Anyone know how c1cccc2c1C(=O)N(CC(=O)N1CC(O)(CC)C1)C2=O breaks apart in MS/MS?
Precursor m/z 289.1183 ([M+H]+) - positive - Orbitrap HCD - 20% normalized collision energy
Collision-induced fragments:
**> 30 %** 84.081 [C5H10N+]	102.091 [C5H12NO+]	160.039 [C9H6NO2+]	289.119 [C15H17N2O4+]
**≤ 5 %** 188.034 [C10H6NO3+]	271.108 [C15H15N2O3+]
